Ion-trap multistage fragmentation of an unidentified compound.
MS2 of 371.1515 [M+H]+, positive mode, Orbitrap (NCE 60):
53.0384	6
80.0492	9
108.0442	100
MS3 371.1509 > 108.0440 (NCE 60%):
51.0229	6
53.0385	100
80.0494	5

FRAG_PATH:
C19H20FN4O3+ -(C13H14FN3O2)-> C6H6NO+
formula	C19H19FN4O3
smiles	Cn1cccc1C(=O)N1CCC(n2c(=O)[nH]c3ccc(F)cc3c2=O)CC1
